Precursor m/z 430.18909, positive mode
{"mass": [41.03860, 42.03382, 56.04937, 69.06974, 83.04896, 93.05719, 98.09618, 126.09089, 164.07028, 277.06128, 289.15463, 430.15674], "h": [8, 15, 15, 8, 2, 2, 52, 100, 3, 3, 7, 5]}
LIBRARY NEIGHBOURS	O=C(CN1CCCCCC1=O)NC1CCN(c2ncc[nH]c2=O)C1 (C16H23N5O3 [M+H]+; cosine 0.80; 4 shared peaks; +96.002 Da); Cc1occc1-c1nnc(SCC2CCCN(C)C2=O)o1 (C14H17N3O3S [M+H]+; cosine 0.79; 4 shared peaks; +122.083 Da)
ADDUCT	[M+H]+
NEUTRAL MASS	429.1819
FORMULA	C23H28ClN3O3
SMILES	COc1cccc(CNC(=O)C2(C)CCN(C(=O)Nc3ccc(C)c(Cl)c3)CC2)c1
NAME	N1-(3-CHLORO-4-METHYLPHENYL)-N4-[(3-METHOXYPHENYL)METHYL]-4-METHYLPIPERIDINE-1,4-DICARBOXAMIDE
INSTRUMENT	Orbitrap ID-X, MSn scans merged into one pseudo-MS2
COLLISION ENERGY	NCE 20/30/40/60 merged
